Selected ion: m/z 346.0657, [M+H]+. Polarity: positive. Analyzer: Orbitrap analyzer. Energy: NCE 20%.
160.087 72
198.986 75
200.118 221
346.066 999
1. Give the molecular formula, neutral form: C15H16BrN5
2. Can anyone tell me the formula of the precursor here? C15H17BrN5+
3. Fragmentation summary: 200.118 C12H14N3+, 198.986 C7H8BrN2+, 160.087 C9H10N3+
4. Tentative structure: Cc1cc(C)c(C#N)c(N2CC(Cn3cc(Br)cn3)C2)n1
5. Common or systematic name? 2-{3-[(4-bromo-1H-pyrazol-1-yl)methyl]azetidin-1-yl}-4,6-dimethylpyridine-3-carbonitrile
